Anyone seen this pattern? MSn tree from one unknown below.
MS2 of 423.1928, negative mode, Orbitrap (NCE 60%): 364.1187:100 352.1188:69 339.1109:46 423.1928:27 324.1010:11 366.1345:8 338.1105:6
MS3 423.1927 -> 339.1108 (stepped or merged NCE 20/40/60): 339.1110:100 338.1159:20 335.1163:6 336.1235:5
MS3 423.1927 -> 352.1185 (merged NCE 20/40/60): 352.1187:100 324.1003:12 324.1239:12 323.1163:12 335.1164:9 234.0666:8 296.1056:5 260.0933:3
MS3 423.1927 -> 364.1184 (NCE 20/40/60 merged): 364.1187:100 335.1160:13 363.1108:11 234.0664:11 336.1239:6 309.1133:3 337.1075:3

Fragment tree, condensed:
C25H23N6O- -(C5H10N)-> C20H13N5O-
C25H23N6O- -(C4H9N)-> C21H14N5O-
C25H23N6O- -(C3H9N)-> C22H14N5O-
{"adduct": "[M-H]-", "formula": "C25H24N6O", "smiles": "CN1CCN(c2ccc3nc(-c4ccc5nc(-c6cccc(O)c6)[nH]c5c4)[nH]c3c2)CC1", "name": "meta-Hoechst"}
